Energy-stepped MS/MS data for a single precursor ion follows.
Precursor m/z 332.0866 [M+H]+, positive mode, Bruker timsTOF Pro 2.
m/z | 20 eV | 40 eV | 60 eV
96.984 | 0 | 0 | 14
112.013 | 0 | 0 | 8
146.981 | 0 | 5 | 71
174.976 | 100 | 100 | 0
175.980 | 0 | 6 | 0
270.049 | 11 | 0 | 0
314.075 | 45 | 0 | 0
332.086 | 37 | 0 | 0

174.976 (C7H2ClF2O+) is most intense at low collision energy but is overtaken by 146.981 (C6H2ClF2+) at high collision energy.
fragments: 314.075 C15H15ClF2NO2+; 270.049 C13H11ClF2NO+; 174.976 C7H2ClF2O+; 146.981 C6H2ClF2+
formula: C15H16ClF2NO3
smiles: O=C(O)CC1CCCN(C(=O)c2cc(F)c(F)cc2Cl)CC1
